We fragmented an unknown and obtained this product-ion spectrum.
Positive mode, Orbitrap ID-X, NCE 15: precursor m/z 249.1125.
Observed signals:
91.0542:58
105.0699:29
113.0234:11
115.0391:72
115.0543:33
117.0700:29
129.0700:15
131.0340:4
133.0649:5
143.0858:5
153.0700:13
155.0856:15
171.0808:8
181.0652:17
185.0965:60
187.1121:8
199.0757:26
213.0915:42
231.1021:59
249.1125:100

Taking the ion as [M+H]+, the neutral mass is 249.1125 - 1.0073 = 248.1052 Da.
Q: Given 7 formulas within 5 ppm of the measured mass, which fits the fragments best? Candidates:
C7H16N6O2S -1.3 ppm, 36%
C14H16O4 +1.5 ppm, 81%
C12H18F2OS +2.3 ppm, 46%
C11H17FO5 -3.1 ppm, 17%
C15H12N4 -3.9 ppm, 39%
Assigning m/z 185.0965 as C13H13O+ works for C14H16O4; the same peak has no subformula in C12H18F2OS.
Of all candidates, C14H16O4 explains the product ions best (+1.5 ppm, RDBE 7).
Identify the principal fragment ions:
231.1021 C14H15O3+, loss of water (H2O)
213.0915 C14H13O2+, loss of two waters (H4O2)
185.0965 C13H13O+, loss of CH4O3
115.0391 C5H7O3+, loss of C9H10O
91.0542 C7H7+, loss of C7H10O4; benzyl/tropylium
Which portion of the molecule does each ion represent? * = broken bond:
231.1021 *C1C(OC)=CC(=O)OC1CCc1ccccc1
115.0391 *C(=O)C=C(OC)C(*)O
91.0542 *Cc1ccccc1
The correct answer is (+)-Dihydrokawain-5-ol, C14H16O4, SMILES COC1=CC(=O)OC(CCc2ccccc2)C1O.
What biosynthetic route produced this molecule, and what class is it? Shikimates and Phenylpropanoids / Styrylpyrones
